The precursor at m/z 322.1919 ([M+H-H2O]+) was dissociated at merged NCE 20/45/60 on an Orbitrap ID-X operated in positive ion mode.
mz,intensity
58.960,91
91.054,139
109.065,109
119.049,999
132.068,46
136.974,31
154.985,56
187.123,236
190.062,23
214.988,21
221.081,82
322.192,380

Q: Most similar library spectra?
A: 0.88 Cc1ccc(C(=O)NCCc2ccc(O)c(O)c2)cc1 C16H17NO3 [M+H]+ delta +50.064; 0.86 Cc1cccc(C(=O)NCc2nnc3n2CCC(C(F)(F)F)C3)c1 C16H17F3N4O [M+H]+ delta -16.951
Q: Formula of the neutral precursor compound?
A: C20H25N3O2
Q: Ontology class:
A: Benzene and substituted derivatives / Anilides
Q: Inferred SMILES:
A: Cc1ccc(C(=O)NCCCCCC(=O)Nc2ccccc2N)cc1
